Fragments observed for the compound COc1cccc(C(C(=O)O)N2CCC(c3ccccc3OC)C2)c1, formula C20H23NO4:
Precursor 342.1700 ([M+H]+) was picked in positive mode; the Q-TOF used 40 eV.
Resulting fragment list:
{94.0418, 0.147} {109.0664, 0.817} {137.0604, 0.314} {148.0765, 0.514} {161.0966, 0.280}
{165.0558, 1.000} {176.1083, 0.225} {178.1248, 0.152}
Ion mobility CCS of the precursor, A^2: 178.8
